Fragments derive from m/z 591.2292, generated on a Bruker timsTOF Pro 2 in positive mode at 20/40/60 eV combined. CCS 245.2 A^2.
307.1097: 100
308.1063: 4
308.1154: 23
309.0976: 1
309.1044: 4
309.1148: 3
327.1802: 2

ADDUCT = [2M+Na]+
FORMULA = C13H20N2O3S
